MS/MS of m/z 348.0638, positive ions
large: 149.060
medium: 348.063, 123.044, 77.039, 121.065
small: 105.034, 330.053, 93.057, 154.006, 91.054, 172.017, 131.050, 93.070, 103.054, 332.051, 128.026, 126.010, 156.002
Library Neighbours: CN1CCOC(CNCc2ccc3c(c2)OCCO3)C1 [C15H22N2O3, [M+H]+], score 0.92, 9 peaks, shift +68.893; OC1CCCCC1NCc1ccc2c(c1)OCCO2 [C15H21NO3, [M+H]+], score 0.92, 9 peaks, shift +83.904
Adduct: [M+H]+
Candidate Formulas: C9H16Cl2FN5O4 (+0.5 ppm), C17H14ClNO5 (+1.4 ppm), C11H12ClF2N7S (+9.7 ppm); 105 CHNOPSFCl formulas within 10 ppm
Formula: C17H14ClNO5
Rdbe: 11
Smiles: O=C(Cc1ccc2c(c1)OCCO2)Nc1cc(Cl)cc(C(=O)O)c1
Name: 3-chloro-5-[2-(2,3-dihydro-1,4-benzodioxin-6-yl)acetamido]benzoic acid
Instrument: Bruker timsTOF Pro 2
Collision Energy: stepped 20/40/60 eV
Ccs: 186.2
